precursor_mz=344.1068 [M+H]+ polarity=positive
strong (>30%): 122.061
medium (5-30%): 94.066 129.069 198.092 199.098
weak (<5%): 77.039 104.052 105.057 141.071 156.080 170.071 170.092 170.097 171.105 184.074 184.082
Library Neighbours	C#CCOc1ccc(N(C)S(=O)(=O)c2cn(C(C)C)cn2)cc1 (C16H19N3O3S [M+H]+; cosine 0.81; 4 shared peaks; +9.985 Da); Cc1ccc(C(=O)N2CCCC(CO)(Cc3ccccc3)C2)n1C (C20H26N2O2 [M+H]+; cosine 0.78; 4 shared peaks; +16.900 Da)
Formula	C17H17N3O3S
Rdbe	11
Smiles	c1nc(S(=O)(=O)N(C)c2ccc(Oc3ccccc3)cc2)cn1C
Instrument	Bruker timsTOF Pro 2
Collision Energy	60 eV
Ccs	185.5
